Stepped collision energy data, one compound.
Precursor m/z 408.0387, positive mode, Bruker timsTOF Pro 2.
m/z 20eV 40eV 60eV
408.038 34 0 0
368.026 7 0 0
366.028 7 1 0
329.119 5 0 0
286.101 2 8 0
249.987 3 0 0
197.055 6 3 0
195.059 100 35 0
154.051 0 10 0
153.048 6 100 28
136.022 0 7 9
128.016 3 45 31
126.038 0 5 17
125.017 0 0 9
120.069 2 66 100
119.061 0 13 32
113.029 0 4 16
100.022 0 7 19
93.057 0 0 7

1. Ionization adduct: [M+H]+
2. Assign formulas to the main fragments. 195.059 C9H11N2OS+, 153.048 C7H9N2S+, 100.022 C4H6NS+
3. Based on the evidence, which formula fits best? C17H18BrN3O2S
4. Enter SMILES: CC(=O)N(c1nc(CN2CCOc3ccc(Br)cc32)cs1)C1CC1
